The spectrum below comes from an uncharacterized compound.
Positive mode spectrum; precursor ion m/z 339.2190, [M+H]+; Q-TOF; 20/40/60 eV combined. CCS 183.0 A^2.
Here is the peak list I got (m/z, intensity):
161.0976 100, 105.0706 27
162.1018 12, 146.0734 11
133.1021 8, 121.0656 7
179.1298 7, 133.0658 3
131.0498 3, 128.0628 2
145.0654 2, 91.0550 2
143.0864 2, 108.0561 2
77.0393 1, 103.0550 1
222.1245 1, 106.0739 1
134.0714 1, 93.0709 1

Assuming [M+H]+, what neutral mass results? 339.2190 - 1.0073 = 338.2117 Da.
Elemental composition C20H26N4O (+3.1 ppm, RDBE 10), picked from 23 formulas within 10 ppm.
Explaining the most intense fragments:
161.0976 C11H13O+, loss of C9H14N4
146.0734 C8H8N3+, loss of C12H19NO
133.1021 C10H13+, loss of C10H14N4O
121.0656 C8H9O+, loss of C12H18N4
105.0706 C8H9+, loss of C12H18N4O
Product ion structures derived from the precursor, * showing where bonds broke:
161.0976 *C1CCCOc2ccc(C)cc21
146.0734 *CCN(CC*)c1ncccn1
121.0656 *COc1ccc(C)cc1*
Best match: C1CC(NC2CCCOc3ccc(C)cc32)CCN1c1ncccn1 [C20H26N4O]
